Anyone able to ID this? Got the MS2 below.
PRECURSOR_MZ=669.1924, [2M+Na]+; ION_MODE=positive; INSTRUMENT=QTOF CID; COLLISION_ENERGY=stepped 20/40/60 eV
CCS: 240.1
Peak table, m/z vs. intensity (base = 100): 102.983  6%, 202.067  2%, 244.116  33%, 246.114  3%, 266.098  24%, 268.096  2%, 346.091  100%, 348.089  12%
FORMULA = C16H21NO2S2
GROUPS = sulfone; benzene ring; thiazole
SMILES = CC(C)c1ccc(-c2csc(C(C)(C)S(C)(=O)=O)n2)cc1
